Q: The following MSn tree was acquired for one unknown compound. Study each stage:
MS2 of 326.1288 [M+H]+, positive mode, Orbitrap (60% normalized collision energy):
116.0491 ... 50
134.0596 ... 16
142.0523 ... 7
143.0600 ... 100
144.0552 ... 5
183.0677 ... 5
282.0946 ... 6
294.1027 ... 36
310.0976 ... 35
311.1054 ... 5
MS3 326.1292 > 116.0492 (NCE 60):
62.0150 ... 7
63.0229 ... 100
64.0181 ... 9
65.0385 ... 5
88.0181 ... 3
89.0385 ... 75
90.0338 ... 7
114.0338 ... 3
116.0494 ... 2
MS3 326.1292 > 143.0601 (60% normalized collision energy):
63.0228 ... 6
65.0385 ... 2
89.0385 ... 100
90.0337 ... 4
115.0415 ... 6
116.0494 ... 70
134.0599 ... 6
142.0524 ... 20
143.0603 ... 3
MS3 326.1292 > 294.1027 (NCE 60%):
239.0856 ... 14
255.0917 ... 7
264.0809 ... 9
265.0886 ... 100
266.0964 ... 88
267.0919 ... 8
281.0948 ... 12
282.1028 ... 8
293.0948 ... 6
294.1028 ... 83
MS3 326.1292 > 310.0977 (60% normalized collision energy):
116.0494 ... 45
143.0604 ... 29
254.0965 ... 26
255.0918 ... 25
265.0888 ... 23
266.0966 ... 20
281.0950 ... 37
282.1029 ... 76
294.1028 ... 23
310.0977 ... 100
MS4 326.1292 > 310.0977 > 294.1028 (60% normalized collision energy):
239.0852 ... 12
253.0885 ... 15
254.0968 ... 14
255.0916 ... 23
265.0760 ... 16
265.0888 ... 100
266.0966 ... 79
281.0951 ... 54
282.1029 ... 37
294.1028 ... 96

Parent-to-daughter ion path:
C21H16N3O+ -(CH4O)-> C20H12N3+
C21H16N3O+ -(CH4)-> C20H12N3O+ -(O)-> C20H12N3+
FORMULA	C21H15N3O
SMILES	c1(-c2c(OC)ccc3ccccc23)nnc2ccc3ccccc3n12
